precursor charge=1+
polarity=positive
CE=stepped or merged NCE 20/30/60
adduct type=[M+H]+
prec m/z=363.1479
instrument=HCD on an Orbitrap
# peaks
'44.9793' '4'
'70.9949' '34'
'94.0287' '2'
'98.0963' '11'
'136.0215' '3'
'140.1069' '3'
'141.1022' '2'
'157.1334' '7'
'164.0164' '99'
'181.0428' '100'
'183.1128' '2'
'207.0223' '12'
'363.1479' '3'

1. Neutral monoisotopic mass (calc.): 362.1413
2. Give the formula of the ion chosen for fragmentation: C17H23N4O3S+
3. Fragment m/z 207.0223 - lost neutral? C8H16N2O
4. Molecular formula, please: C17H22N4O3S
5. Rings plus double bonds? 9
6. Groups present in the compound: amide; urea; piperidine; furan; thiazole
7. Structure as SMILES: C1CN(C(C)=O)CCC1CNC(=O)NCc1csc(-c2ccco2)n1
